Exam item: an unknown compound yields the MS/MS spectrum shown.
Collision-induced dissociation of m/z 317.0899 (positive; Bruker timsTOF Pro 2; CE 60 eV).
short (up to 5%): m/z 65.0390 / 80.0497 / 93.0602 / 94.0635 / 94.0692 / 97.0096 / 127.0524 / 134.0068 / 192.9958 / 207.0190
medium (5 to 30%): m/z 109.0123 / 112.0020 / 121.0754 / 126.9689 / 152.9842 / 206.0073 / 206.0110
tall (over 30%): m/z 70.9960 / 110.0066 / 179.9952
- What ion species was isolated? [M+H]+
- Suggest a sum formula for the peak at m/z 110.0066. C5H4NS+
- From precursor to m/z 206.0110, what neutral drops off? C5H9N3
- Neutral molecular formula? C15H16N4S2
- Structure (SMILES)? c1(-c2nc(CN3CC(n4cc(C)cn4)C3)cs2)cccs1
